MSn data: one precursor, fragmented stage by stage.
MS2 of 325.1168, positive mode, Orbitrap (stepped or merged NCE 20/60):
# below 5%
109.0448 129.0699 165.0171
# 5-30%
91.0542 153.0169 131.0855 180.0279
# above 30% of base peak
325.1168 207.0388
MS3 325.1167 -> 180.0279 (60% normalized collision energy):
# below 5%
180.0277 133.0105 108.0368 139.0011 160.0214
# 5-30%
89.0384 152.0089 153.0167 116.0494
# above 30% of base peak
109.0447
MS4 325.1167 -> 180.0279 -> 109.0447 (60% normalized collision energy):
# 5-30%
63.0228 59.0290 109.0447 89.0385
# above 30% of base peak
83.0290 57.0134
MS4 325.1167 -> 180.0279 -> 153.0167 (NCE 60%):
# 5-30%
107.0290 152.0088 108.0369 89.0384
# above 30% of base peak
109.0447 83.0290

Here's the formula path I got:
C19H18FN2S+ -(C10H11N)-> C9H7FNS+ -(CHN)-> C8H6FS+
{"adduct": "[M+H]+", "formula": "C19H17FN2S", "name": "4-(4-fluorophenyl)-2-(3-phenylpyrrolidin-1-yl)-1,3-thiazole", "smiles": "Fc1ccc(-c2csc(N3CCC(c4ccccc4)C3)n2)cc1"}
